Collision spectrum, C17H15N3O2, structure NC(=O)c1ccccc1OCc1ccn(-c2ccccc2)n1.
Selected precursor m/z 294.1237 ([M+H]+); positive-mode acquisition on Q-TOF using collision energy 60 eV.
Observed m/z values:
DOMINANT at m/z 77.039 105.034 117.057 130.066 133.029 157.076.
INTERMEDIATE at m/z 90.049 91.055 103.055 104.051 116.050 156.070.
Collision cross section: 166.4
